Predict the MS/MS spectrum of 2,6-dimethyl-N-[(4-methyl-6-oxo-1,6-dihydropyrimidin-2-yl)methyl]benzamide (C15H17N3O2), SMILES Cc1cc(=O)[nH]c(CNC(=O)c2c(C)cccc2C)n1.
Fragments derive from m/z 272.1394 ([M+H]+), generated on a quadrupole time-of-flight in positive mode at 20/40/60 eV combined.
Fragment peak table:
77.0391 (12), 79.0549 (11), 103.0549 (9), 105.0707 (51), 133.0657 (100), 272.1400 (3)
